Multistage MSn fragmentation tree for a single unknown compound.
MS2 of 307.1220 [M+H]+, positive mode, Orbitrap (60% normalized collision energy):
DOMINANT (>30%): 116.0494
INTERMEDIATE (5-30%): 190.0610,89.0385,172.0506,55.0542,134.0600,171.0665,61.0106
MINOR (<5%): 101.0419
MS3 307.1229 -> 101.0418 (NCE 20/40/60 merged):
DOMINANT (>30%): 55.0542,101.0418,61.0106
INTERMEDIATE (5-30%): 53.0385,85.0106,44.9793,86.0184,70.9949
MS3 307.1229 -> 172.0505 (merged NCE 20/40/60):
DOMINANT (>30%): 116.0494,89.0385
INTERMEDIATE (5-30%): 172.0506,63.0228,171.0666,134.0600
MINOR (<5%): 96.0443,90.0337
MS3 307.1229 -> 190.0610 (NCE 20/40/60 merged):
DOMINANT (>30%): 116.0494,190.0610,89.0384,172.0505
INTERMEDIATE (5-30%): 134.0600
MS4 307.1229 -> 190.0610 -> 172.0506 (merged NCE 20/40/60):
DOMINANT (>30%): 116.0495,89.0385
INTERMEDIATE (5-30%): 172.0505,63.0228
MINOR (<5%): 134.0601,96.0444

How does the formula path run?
C14H19N4O2S+ -(C9H10N4O2)-> C5H9S+
C14H19N4O2S+ -(C5H13NOS)-> C9H6N3O+
Which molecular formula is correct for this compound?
C14H18N4O2S
Output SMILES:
CSCCC(CO)NC(=O)c1cc(-c2ccccn2)n[nH]1
